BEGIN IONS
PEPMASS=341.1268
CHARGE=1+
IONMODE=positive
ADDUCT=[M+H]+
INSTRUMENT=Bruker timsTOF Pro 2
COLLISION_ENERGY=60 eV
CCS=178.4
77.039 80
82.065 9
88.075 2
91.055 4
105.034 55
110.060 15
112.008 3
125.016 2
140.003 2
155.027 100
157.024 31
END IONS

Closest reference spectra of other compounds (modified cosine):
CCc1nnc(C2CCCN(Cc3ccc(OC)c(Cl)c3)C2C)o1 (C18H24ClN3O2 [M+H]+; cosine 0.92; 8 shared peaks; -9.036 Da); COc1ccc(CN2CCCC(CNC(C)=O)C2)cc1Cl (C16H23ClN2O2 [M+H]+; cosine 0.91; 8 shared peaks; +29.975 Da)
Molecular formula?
C16H21ClN2O4
Formula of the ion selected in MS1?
C16H22ClN2O4+
Formula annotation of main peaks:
155.027 C8H8ClO+; 110.060 C6H8NO+; 105.034 C7H5O+; 91.055 C7H7+; 82.065 C5H8N+; 77.039 C6H5+
Any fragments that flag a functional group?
91.055 = benzyl/tropylium; 77.039 = phenyl
Known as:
N-[(3-chloro-4-methoxyphenyl)methyl]-1-(2-methoxyethyl)-5-oxopyrrolidine-3-carboxamide
Identify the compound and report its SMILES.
COCCN1CC(C(=O)NCc2ccc(OC)c(Cl)c2)CC1=O
